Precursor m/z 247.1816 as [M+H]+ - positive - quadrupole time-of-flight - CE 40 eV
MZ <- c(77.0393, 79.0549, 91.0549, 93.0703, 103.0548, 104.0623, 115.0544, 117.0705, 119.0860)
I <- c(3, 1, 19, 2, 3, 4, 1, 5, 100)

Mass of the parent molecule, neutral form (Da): 246.1732
Candidate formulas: C12H23FN2O2 (-0.1 ppm), C13H27O2P (-2.2 ppm), C14H27ClO (-2.9 ppm), C15H22N2O (+4.5 ppm), C12H26N2OS (-9.2 ppm)
Molecular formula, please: C15H22N2O
Which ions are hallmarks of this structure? 91.0549 = benzyl/tropylium; 77.0393 = phenyl
Structure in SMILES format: Cc1ccc(CNC2CCCCNC2=O)c(C)c1
